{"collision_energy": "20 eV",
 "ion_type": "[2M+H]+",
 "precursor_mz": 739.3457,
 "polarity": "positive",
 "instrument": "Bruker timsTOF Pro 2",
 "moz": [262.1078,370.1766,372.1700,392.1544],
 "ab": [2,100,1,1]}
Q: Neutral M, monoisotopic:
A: 369.1689
Q: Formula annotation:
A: C20H23N3O4
Q: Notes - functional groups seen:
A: amide, methoxy, benzene ring, pyridine, pyrrolidine
Q: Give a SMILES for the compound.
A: COc1ccc(C(=O)N2CCCC2C(=O)NCc2cccnc2)c(OC)c1
